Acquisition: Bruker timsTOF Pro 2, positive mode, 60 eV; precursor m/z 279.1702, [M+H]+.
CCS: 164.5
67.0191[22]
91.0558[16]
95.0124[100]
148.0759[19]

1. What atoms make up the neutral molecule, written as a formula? C15H22N2O3
2. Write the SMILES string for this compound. C1(CN2CCCC2)CC(OC)CN1C(=O)c1ccco1
